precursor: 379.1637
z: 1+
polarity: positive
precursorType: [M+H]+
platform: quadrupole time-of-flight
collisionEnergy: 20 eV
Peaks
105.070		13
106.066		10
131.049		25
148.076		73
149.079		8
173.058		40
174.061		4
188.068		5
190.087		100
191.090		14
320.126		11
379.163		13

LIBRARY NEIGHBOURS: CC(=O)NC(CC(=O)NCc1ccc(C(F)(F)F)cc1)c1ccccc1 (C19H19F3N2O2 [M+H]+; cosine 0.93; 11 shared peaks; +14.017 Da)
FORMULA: C20H21F3N2O2
FRAGMENTS: 190.087 C11H12NO2+; 173.058 C9H8F3+; 148.076 C9H10NO+
NAME: 3-acetamido-3-phenyl-N-{1-[3-(trifluoromethyl)phenyl]ethyl}propanamide
SMILES: CC(=O)NC(CC(=O)NC(C)c1cccc(C(F)(F)F)c1)c1ccccc1
